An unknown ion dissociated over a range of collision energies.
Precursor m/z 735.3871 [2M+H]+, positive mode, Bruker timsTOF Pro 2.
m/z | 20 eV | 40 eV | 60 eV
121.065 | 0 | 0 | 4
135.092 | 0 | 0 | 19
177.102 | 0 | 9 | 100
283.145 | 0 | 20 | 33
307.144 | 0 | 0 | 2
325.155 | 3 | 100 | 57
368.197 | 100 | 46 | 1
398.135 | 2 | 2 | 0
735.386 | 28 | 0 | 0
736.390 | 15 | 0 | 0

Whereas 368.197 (C21H26N3O3+) is the most intense fragment under gentle conditions, 177.102 (C10H13N2O+) prevails under harsh ones.
FRAGMENTS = 368.197 C21H26N3O3+, 325.155 C19H21N2O3+, 283.145 C17H19N2O2+, 177.102 C10H13N2O+, 135.092 C8H11N2+
FORMULA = C21H25N3O3
SMILES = NC(C)CC(=O)Nc1ccc2c(c1)N(C(=O)Cc1cccc(OC)c1)CC2
NAME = 3-amino-N-{1-[2-(3-methoxyphenyl)acetyl]-2,3-dihydro-1H-indol-6-yl}butanamide
